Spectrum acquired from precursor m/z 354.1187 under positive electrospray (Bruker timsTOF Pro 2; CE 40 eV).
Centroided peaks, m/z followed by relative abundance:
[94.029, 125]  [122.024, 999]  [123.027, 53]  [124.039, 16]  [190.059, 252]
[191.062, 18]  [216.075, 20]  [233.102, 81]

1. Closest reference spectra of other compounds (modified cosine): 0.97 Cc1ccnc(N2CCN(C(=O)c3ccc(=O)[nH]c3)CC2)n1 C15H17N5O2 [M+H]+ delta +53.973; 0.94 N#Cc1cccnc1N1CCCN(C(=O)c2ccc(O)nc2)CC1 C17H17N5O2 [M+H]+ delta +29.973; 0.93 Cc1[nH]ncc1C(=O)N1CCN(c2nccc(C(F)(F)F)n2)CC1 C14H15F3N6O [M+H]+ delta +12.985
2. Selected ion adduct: [M+H]+
3. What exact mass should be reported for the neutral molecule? 353.1100
4. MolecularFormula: C15H14F3N5O2
5. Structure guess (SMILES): O=C(c1ccc(=O)[nH]c1)N1CCN(c2nccc(C(F)(F)F)n2)CC1
